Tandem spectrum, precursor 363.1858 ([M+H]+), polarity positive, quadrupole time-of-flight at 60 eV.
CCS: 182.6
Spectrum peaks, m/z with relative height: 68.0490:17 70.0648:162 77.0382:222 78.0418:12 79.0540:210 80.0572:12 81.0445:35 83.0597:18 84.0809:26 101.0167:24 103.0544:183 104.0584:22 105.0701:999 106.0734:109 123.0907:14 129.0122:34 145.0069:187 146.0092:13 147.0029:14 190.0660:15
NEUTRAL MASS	362.1776
PRECURSOR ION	C18H27N4O2S+
FRAGMENTS	105.0701 C8H9+; 79.0540 C6H7+; 77.0382 C6H5+
DIAGNOSTIC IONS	77.0382 = phenyl, 70.0648 = pyrrolinium (proline/pyrrolidine immonium)
FORMULA	C18H26N4O2S
RDBE	8
GROUPS	tertiary amine; sulfonamide; benzene ring; pyrrolidine; imidazole
SMILES	CCN(C1CCN(C(C)c2ccccc2)C1)S(=O)(=O)c1cn(C)cn1
